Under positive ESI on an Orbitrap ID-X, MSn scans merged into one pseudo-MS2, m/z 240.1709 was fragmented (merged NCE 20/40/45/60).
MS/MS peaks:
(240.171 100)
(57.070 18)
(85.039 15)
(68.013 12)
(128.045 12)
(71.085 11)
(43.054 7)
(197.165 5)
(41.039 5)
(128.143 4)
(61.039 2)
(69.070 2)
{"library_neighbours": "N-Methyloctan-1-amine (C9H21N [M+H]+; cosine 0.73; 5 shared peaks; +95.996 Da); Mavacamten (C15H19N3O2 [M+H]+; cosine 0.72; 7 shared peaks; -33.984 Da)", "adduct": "[M+H]+", "neutral_mass": "239.1634", "formula": "C12H21N3O2", "precursor_ion": "C12H22N3O2+", "fragments": "128.045 C4H6N3O2+; 85.039 C3H5N2O+; 57.070 C4H9+", "diagnostic_ions": "57.070 = butyl cation", "rdbe": "4", "smiles": "O=c1cc(NCCCCCCCC)[nH]c(=O)[nH]1"}
